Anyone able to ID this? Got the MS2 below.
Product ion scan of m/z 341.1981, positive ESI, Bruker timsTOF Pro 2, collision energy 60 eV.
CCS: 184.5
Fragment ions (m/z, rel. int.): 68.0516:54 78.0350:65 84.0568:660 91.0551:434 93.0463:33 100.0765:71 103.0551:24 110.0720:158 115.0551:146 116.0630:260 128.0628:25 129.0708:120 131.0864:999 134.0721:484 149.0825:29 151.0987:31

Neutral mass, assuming [M+H]+: 341.1981 - 1.0073 = 340.1908 Da.
Got 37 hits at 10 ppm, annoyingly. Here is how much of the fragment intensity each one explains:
C16H25FN4O3 -0.7 ppm, 78%
C19H24N4O2 +2.6 ppm, 77%
C12H21FN10O +7.2 ppm, 78%
C16H28N4O2S -7.3 ppm, 77%
Fragment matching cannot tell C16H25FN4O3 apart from C19H24N4O2; the correct formula is C19H24N4O2 (+2.6 ppm, RDBE 10).
Given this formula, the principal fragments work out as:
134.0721 C7H8N3+, loss of C12H17NO2
131.0864 C10H11+, loss of C9H14N4O2
129.0708 C10H9+, loss of C9H16N4O2
116.0630 C9H8+, loss of C10H17N4O2
115.0551 C9H7+, loss of C10H18N4O2
110.0720 C5H8N3+, loss of C14H17NO2
100.0765 C5H10NO+, loss of C14H15N3O
91.0551 C7H7+, loss of C12H18N4O2; benzyl/tropylium
84.0568 C3H6N3+, loss of C16H19NO2
These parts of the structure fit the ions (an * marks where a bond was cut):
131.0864 *Cc1ccc2c(c1)CCC2
129.0708 *Cc1ccc2c(c1)CCC2
116.0630 *c1ccc2c(c1)CCC2
115.0551 *c1ccc2c(c1)CCC2
Formula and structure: C19H24N4O2; c1c(CC(=O)N2CC(OC)CC2c2nc(C)n[nH]2)ccc2c1CCC2
Stereo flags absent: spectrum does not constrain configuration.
